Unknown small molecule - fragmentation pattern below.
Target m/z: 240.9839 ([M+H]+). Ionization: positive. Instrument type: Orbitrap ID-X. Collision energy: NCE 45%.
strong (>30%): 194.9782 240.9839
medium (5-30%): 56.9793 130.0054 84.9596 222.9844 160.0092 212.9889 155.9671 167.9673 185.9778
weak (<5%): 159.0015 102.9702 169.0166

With [M+H]+ as the ion type, we get M = 240.9839 - 1.0073 = 239.9766.
Candidates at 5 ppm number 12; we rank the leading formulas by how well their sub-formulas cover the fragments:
C9H5ClN2O2S +2.5 ppm, 83%
C8H5N2O3PS +3.2 ppm, 83%
C6H8O6S2 +1.6 ppm, 58%
C8H7Cl2FO3 +4.1 ppm, 54%
Equal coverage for C9H5ClN2O2S and C8H5N2O3PS in the MS/MS; the formula we report is C9H5ClN2O2S (+2.5 ppm, RDBE 8).
Candidate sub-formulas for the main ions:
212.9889 C8H6ClN2OS+, loss of carbon monoxide (CO)
194.9782 C8H4ClN2S+, loss of formic acid (or H2O + CO) (CH2O2)
160.0092 C8H4N2S+, loss of CH2ClO2
159.0015 C8H3N2S+, loss of CH3ClO2
Substructures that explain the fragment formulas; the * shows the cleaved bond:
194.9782 *c1csc(-c2ncccc2Cl)n1
160.0092 *c1csc(-c2ncccc2*)n1
159.0015 *c1csc(-c2ncccc2*)n1
Solution: 2-(3-chloropyridin-2-yl)-1,3-thiazole-4-carboxylic acid (C9H5ClN2O2S), SMILES c1cnc(-c2nc(C(=O)O)cs2)c(Cl)c1.
